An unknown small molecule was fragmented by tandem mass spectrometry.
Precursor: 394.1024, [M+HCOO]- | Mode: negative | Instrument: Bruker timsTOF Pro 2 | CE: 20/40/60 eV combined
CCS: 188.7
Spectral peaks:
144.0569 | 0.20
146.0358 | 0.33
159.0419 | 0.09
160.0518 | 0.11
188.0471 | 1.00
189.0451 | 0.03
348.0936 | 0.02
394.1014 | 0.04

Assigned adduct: [M+HCOO]-. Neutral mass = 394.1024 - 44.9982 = 349.1042 Da.
88 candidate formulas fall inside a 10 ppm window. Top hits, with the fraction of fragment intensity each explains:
C10H14F3N9S -0.9 ppm, 100%
C17H14F3N3O2 +1.1 ppm, 100%
C12H12FN9O3 -1.5 ppm, 100%
C15H11N9O2 +1.8 ppm, 100%
C20H16FN3S -2.0 ppm, 100%
Both C17H14F3N3O2 and C15H11N9O2 annotate the same product ions, yet the formula is C17H14F3N3O2 (+1.1 ppm, RDBE 11).
Product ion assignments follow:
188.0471 C9H6N3O2-, loss of C9H9F3O2
160.0518 C8H6N3O-, loss of C10H9F3O3
159.0419 C8H6F3-, loss of C10H9N3O4
146.0358 C7H4N3O-, loss of C11H11F3O3
144.0569 C8H6N3-, loss of C10H9F3O4
Annotation: O=c1c2ccncc2ncn1CC(O)Cc1ccc(C(F)(F)F)cc1, C17H14F3N3O2
